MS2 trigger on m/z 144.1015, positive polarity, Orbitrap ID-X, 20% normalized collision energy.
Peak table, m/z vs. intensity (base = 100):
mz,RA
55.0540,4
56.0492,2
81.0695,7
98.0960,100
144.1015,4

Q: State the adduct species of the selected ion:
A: [M+H]+
Q: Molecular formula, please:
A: C7H13NO2
Q: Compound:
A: 2-Amino-3-cyclobutylpropanoic acid
Q: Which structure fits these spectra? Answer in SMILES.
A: NC(CC1CCC1)C(=O)O
